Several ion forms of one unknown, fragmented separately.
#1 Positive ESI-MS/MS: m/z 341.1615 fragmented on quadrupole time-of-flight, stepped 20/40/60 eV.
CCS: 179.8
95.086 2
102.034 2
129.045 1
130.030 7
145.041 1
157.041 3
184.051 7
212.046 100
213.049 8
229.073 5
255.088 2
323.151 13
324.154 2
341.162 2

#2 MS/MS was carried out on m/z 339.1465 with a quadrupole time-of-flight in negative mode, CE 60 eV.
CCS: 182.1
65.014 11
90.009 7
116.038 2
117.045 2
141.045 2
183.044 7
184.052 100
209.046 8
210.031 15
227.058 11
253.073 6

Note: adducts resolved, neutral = 340.1542 from 341.1615 as [M+H]+; 340.1538 from 339.1465 as [M-H]-.
1. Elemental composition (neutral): C18H20N4O3
2. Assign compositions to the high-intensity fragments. from the [M-H]- precursor, 253.073 C13H9N4O2-; 227.058 C11H7N4O2-; 210.031 C11H4N3O2-; 209.046 C11H5N4O-; 184.052 C10H6N3O-
3. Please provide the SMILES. c1(C(=O)NC(C)CC2(O)CCC2)c[nH]n2c1nc(=O)c1ccccc12
